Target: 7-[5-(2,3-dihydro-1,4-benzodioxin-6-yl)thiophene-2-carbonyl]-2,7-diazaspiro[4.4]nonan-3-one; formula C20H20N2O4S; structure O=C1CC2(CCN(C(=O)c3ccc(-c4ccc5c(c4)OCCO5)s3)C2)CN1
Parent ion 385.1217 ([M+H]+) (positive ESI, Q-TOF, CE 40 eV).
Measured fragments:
BEGIN PEAKS
mz=113.0714, I=12.3, label=C5H9N2O+
mz=124.0763, I=4.0, label=C7H10NO+
mz=167.0823, I=2.1, label=C8H11N2O2+
mz=173.0605, I=7.7
mz=217.0328, I=7.3, label=C12H9O2S+
mz=245.0275, I=100.0, label=C13H9O3S+
mz=385.1222, I=4.2, label=C20H21N2O4S+
END PEAKS
